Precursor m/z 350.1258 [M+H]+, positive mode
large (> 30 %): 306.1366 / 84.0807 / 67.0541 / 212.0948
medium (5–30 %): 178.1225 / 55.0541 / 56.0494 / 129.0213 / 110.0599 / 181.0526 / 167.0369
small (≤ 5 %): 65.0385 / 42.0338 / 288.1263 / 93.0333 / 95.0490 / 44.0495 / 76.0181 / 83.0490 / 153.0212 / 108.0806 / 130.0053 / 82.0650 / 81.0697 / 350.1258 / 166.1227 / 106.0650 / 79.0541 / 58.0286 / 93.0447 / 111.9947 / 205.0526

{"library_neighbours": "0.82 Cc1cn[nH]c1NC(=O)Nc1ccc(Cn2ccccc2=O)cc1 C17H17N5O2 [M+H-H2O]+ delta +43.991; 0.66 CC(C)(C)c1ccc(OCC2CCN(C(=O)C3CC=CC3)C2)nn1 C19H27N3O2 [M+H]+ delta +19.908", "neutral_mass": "349.1193", "candidate_formulas": "C10H17ClFN9O2 (+2.1 ppm), C17H20ClN3O3 (-2.3 ppm), C16H12FN9 (-4.1 ppm), C10H26Cl2N5O2P (-4.6 ppm); 40 CHNOPSFCl formulas within 5 ppm", "formula": "C17H20ClN3O3", "fragments": "306.1366 C16H21ClN3O+, 84.0807 C5H10N+, 67.0541 C5H7+", "neutral_losses": "CO2 (carbon dioxide) to 306.1366", "smiles": "O=C(O)C1(C(=O)N2CCC(Nc3ncccc3Cl)CC2)CC=CC1", "instrument": "Orbitrap ID-X, MSn scans merged into one pseudo-MS2", "collision_energy": "merged NCE 15/20/40/60"}
